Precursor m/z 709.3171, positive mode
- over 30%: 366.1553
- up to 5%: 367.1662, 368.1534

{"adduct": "[2M+Na]+", "formula": "C17H21N5O3", "precursor_ion": "C34H42N10NaO6+", "instrument": "Bruker timsTOF Pro 2", "collision_energy": "20 eV", "ccs": "279.0"}
